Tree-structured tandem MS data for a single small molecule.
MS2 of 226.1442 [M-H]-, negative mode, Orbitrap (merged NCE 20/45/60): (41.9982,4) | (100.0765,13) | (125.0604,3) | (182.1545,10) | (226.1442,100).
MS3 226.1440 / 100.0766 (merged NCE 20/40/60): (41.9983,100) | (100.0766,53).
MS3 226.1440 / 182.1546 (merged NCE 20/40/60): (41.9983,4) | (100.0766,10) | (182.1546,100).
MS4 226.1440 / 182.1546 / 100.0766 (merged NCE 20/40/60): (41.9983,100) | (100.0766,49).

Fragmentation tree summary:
C12H20NO3-, minus C7H10O2 gives C5H10NO-
C12H20NO3-, minus CO2 gives C11H20NO-, minus C6H10 gives C5H10NO-
{"formula": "C12H21NO3", "smiles": "CC(C)(C)C(=O)NC1CCC(C(=O)O)CC1"}
